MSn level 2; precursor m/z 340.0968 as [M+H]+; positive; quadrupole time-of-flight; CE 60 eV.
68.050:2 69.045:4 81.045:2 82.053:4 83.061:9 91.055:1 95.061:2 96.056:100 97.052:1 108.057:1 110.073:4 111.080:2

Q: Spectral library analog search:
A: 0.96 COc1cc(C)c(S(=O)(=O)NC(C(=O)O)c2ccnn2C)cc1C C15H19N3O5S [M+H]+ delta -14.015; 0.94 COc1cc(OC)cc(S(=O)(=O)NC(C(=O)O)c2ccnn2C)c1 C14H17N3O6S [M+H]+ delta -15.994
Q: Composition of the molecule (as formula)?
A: C14H17N3O5S
Q: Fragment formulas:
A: 110.073 C5H8N3+; 96.056 C4H6N3+; 83.061 C4H7N2+; 82.053 C4H6N2+; 69.045 C3H5N2+
Q: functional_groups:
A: carboxylic acid, methoxy, sulfonamide, benzene ring, pyrazole
Q: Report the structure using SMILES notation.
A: COc1ccc(C)cc1S(=O)(=O)NC(C(=O)O)c1ccnn1C
Q: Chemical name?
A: 2-(2-methoxy-5-methylbenzenesulfonamido)-2-(1-methyl-1H-pyrazol-5-yl)acetic acid
